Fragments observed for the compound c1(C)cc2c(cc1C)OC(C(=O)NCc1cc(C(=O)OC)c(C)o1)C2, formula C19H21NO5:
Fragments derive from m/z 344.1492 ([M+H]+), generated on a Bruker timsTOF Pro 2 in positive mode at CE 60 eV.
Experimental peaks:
dominant (above 30% of base peak):
121.029 [C7H5O2+]	119.087 [C9H11+]	92.052 [C6H6N+]	224.109 [C15H14NO+]
intermediate (5-30%):
150.094 [C9H12NO+]	94.030	152.061
minor (below 5%):
227.035
CCS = 269.9
